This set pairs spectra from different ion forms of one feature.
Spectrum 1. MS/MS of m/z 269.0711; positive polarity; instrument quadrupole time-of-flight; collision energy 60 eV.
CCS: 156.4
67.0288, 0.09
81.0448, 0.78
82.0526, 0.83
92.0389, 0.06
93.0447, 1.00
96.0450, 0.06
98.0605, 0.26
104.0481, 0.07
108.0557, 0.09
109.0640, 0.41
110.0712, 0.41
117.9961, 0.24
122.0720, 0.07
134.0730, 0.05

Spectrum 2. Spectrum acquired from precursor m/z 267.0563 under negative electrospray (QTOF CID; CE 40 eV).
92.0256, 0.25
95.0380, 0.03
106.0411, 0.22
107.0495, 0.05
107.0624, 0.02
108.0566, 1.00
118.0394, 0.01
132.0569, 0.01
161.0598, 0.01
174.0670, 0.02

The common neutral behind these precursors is 268.0638 from 269.0711 as [M+H]+; 268.0636 from 267.0563 as [M-H]-.
FORMULA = C10H12N4O3S
FRAGMENTS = from the [M-H]- precursor, 108.0566 C5H6N3-, 106.0411 C5H4N3-, 92.0256 C4H2N3-
SMILES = Cc1ccnc(NS(=O)(=O)c2c(C)noc2C)n1
NAME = 3,5-dimethyl-N-(4-methylpyrimidin-2-yl)-1,2-oxazole-4-sulfonamide
